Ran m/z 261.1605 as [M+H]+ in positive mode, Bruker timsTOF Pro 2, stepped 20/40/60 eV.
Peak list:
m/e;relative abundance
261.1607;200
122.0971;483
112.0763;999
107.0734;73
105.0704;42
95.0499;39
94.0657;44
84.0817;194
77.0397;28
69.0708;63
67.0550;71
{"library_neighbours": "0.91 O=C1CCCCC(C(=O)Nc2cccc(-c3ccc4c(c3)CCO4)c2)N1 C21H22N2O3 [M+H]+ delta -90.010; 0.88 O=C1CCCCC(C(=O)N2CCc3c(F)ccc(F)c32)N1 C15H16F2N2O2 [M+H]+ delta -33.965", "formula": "C15H20N2O2", "diagnostic_ions": "77.0397 = phenyl", "smiles": "Cc1ccc(NC(=O)C2CCCCC(=O)N2)c(C)c1"}
